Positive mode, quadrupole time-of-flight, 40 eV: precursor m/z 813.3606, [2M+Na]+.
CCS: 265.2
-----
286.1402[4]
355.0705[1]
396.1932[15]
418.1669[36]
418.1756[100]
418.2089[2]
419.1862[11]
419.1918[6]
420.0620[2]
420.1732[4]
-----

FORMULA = C22H25N3O4
PRECURSOR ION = C44H50N6NaO8+
